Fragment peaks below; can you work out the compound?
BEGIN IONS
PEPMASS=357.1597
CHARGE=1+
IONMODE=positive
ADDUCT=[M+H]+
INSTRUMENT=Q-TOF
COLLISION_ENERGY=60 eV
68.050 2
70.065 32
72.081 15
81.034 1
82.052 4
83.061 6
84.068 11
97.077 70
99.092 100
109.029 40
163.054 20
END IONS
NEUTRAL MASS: 356.1518
PRECURSOR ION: C15H25N4O4S+
FRAGMENTS: 109.029 C6H5O2+, 99.092 C5H11N2+, 97.077 C5H9N2+, 84.068 C4H8N2+, 83.061 C4H7N2+, 82.052 C4H6N2+, 72.081 C4H10N+, 70.065 C4H8N+
FORMULA: C15H24N4O4S
RDBE: 6
GROUPS: amide, tertiary amine, sulfonamide, piperazine, furan
SMILES: Cc1ccoc1C(=O)N1CCN(S(=O)(=O)N2CCN(C)CC2)CC1
